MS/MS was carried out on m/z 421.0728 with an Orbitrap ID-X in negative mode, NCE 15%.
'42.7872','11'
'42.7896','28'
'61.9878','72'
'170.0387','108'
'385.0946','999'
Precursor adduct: [M+Cl]-
Which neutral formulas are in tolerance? C12H21Cl2FN6O3 (-0.6 ppm), C12H23ClN4O6S (+1.9 ppm), C16H17F3N4O2S (+2.5 ppm), C21H15ClN6 (-3.3 ppm), C14H19F4N2O4P (+4.0 ppm); 80 CHNOPSFCl formulas within 5 ppm
Formula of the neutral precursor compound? C16H17F3N4O2S
Give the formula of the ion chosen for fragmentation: C16H17ClF3N4O2S-
Product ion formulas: 385.0946 C16H16F3N4O2S-
Functional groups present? urea; benzene ring; trifluoromethyl
Best-matching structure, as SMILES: CC(NC(=O)Nc1nnc(C2CCCO2)s1)c1cccc(C(F)(F)F)c1
